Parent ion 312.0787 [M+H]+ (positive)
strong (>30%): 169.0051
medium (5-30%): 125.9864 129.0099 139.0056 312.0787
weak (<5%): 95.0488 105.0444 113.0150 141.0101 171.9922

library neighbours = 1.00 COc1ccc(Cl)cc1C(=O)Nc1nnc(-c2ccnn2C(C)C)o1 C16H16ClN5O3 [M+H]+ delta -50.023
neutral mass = 311.0713
candidate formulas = C18H14ClNO2 (+0.4 ppm), C10H18ClN3O4S (+2.5 ppm), C8H17N5O4S2 (-2.5 ppm), C16H10FN3O3 (+2.6 ppm), C14H15FNO4P (-2.7 ppm); 28 CHNOPSFCl formulas within 5 ppm
formula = C18H14ClNO2
fragments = 169.0051 C8H6ClO2+; 129.0099 C6H6ClO+; 125.9864 C6H3ClO+
smiles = COc1ccc(Cl)cc1C(=O)Nc1ccc2ccccc2c1
instrument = Orbitrap ID-X
collision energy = merged NCE 20/30/60
